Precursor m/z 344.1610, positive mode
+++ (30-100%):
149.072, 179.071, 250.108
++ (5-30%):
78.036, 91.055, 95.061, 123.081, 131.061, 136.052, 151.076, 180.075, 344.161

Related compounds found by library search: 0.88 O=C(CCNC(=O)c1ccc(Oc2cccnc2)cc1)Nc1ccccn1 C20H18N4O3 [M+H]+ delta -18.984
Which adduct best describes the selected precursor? [M+H]+
From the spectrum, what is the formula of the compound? C18H21N3O4
functional_groups: amide, methoxy, benzene ring, pyridine
Putative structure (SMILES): COc1cc(C(=O)NCCC(=O)Nc2ccccn2)cc(OC)c1C
Which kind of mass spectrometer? Bruker timsTOF Pro 2
Collision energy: stepped 20/40/60 eV
Collision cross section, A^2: 188.9
